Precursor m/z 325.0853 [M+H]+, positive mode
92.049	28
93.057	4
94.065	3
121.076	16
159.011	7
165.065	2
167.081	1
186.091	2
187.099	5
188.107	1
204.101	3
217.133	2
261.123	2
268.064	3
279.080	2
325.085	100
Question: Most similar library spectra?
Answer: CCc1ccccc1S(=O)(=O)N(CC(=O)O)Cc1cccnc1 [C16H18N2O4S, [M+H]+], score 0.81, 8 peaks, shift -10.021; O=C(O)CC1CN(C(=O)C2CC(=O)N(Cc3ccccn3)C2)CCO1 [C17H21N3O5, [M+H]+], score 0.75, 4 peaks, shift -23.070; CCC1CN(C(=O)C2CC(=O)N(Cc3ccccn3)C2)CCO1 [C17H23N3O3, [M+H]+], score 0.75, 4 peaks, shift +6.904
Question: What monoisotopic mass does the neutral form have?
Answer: 324.0780
Question: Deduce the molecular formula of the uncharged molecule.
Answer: C14H16N2O5S
Question: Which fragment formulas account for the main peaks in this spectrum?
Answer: 159.011 C6H7O3S+, 121.076 C7H9N2+, 93.057 C6H7N+, 92.049 C6H6N+
Question: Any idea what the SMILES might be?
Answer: O=C(O)CN(Cc1cccnc1)S(=O)(=O)c1cc(C)oc1C
Question: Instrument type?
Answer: Orbitrap ID-X
Question: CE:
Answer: NCE 20%
